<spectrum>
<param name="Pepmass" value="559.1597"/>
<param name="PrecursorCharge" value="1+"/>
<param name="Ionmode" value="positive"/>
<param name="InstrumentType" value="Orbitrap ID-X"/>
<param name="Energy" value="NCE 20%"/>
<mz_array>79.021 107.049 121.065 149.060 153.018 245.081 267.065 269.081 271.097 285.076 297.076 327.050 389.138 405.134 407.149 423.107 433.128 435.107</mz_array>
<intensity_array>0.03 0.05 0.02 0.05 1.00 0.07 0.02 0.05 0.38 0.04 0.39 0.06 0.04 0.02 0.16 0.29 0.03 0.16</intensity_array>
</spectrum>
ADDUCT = [M+H]+
NEUTRAL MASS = 558.1526
PRECURSOR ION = C31H27O10+
FRAGMENTS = 297.076 C17H13O5+; 271.097 C16H15O4+; 153.018 C7H5O4+
DIAGNOSTIC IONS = 107.049 = hydroxybenzyl
FORMULA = C31H26O10
RDBE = 19
CLASS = Pyranoisoflavonoids
GROUPS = ketone; phenol; alcohol; methoxy; benzene ring
SMILES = COc1ccc(C2Oc3cc(O)cc(O)c3C(=O)C2c2c(O)cc3c(c2O)CC(O)C(c2ccc(O)cc2)O3)cc1
